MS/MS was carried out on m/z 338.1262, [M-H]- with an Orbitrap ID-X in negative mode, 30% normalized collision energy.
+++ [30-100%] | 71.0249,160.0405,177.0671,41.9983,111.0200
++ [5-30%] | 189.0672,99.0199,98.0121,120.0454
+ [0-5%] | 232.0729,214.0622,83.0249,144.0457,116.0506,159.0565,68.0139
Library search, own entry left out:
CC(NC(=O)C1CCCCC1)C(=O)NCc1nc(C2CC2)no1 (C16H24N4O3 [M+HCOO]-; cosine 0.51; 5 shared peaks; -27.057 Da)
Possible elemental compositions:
C17H17N5O3 (+1.0 ppm), C14H26FNO3S2 (-1.0 ppm), C12H17F4N5O2 (+4.8 ppm), C12H26ClN5S2 (+4.9 ppm); 24 CHNOPSFCl formulas within 5 ppm
Which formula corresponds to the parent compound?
C17H17N5O3
Deduced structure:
Cn1cccc1-c1noc(CNC(=O)CNC(=O)c2ccccc2)n1
